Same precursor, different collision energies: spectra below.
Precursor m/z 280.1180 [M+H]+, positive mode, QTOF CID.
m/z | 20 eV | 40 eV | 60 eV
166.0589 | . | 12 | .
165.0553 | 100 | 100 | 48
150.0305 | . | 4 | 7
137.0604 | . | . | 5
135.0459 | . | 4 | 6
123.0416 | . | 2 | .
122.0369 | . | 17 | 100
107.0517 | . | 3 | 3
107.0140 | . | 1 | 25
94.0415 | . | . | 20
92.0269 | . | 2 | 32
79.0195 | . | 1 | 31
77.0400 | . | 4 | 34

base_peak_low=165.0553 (C9H9O3+); base_peak_high=122.0369 (C7H6O2+)
MS2 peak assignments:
165.0553 C9H9O3+, 122.0369 C7H6O2+, 107.0140 C6H3O2+, 94.0415 C6H6O+, 92.0269 C6H4O+, 79.0195 C5H3O+, 77.0400 C6H5+
What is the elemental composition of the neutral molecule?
C14H17NO5
Structure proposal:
c1cc(C(=O)NC2(C(=O)O)CCC2)c(OC)cc1OC
Proposed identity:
1-(2,4-dimethoxybenzamido)cyclobutane-1-carboxylic acid
